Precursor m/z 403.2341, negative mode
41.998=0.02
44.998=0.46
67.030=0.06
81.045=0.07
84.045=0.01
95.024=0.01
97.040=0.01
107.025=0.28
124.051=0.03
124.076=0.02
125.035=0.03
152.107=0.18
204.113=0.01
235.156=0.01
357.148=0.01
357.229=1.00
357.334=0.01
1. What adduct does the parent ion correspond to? [M+HCOO]-
2. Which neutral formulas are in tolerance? C20H38OS2 (-1.4 ppm), C13H27FN10O (+1.6 ppm), C20H30N4O2 (-2.7 ppm), C12H32ClFN8O (-3.5 ppm); 14 CHNOPSFCl formulas within 5 ppm
3. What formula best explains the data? C20H30N4O2
4. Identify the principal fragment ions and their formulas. 357.229 C20H29N4O2-; 152.107 C9H14NO-; 107.025 C5H3N2O-; 81.045 C4H5N2-; 67.030 C3H3N2-
5. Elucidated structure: CN(C(=O)C1CC2(CCC2)C1)C1CCCN(C(=O)Cc2ccn[nH]2)CC1
6. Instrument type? Orbitrap ID-X
7. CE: merged NCE 15/20/60
